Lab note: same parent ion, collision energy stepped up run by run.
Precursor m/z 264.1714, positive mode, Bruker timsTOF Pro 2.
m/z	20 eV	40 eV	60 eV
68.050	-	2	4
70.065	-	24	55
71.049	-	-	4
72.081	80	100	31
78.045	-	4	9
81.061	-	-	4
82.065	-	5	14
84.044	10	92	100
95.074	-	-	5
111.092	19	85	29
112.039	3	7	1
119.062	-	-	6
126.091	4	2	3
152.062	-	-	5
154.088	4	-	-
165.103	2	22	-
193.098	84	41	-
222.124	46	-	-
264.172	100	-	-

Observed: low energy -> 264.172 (C14H22N3O2+) base peak; high energy -> 84.044 (C4H6NO+) base peak.
Q: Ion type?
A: [M+H]+
Q: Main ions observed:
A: 222.124 C11H16N3O2+; 193.098 C10H13N2O2+; 165.103 C9H13N2O+; 111.092 C6H11N2+; 84.044 C4H6NO+; 82.065 C5H8N+; 72.081 C4H10N+; 70.065 C4H8N+
Q: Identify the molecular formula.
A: C14H21N3O2
Q: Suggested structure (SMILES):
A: CC(C)N1CC(C(=O)N(CCC#N)C2CC2)CC1=O
